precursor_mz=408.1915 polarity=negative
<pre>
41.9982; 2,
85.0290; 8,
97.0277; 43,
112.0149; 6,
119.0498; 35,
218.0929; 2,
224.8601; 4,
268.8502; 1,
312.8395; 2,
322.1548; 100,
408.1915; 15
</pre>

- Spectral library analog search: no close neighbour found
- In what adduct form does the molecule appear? [M-H]-
- Candidate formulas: C16H32FN5O2S2 (+1.5 ppm), C23H27N3O4 (-3.4 ppm), C15H28FN5O7 (+3.7 ppm); 43 CHNOPSFCl formulas within 5 ppm
- Based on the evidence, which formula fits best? C23H27N3O4
- Top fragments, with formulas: 322.1548 C19H20N3O2-, 119.0498 C8H7O-, 97.0277 C3H3N3O-
- Ontology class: Phenoxyacetic acid derivatives
- Predicted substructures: carboxylic acid, benzene ring
- Molecular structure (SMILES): Cc1ccc(Cn2nc(CCCc3ccc(OC(C)(C)C(=O)O)cc3)[nH]c2=O)cc1
- Instrument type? Orbitrap ID-X
- CE: merged NCE 20/30/60
